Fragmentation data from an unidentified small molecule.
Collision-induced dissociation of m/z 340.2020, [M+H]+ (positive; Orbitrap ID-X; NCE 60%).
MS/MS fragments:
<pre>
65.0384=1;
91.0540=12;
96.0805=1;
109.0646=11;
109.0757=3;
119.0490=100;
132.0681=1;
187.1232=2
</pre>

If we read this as [M+H]+, the neutral should be 340.2020 - 1.0073 = 339.1947 Da.
At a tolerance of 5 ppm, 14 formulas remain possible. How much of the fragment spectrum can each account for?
C20H25N3O2 +0.1 ppm, 100%
C15H26ClN7 +2.7 ppm, 91%
C17H26FN3O3 -3.2 ppm, 100%
C13H22FN9O +4.7 ppm, 100%
C18H30NO3P -4.7 ppm, 95%
Equal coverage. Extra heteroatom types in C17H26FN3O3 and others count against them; C20H25N3O2 stands (+0.1 ppm, RDBE 10).
Given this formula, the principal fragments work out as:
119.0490 C8H7O+, loss of C12H19N3O
91.0540 C7H7+, loss of C13H19N3O2
Fragments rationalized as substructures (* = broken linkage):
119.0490 *C(=O)c1ccc(C)cc1
91.0540 *c1ccc(C)cc1
Pretty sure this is Cc1ccc(C(=O)NCCCCCC(=O)Nc2ccccc2N)cc1 - formula checks out as C20H25N3O2.
Class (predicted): Anilides
